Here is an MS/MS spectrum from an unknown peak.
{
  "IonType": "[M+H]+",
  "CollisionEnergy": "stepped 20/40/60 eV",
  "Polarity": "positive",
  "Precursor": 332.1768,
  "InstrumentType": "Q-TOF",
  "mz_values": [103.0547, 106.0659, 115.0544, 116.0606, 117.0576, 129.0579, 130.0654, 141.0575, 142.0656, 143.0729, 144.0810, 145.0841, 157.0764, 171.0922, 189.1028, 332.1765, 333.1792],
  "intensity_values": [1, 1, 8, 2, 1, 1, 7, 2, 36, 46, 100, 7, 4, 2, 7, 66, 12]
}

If [M+H]+ is correct, the neutral compound is 332.1768 - 1.0073 = 331.1695 Da.
Accurate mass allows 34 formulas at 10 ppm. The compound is C21H21N3O (+3.2 ppm, 13 rings plus double bonds).
Annotated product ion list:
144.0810 C10H10N+, loss of C11H12N2O
143.0729 C10H9N+, loss of C11H13N2O
142.0656 C10H8N+, loss of C11H14N2O
130.0654 C9H8N+, loss of C12H14N2O
115.0544 C9H7+, loss of C12H15N3O
Substructures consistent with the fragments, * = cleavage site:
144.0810 *Cc1cccc2cnccc12
143.0729 *Cc1cccc2cnccc12
142.0656 *Cc1cccc2cnccc12
130.0654 *c1cccc2cnccc12
Final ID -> CN(Cc1cccc2cnccc12)C1CCN(c2ccccc2)C1=O | C21H21N3O
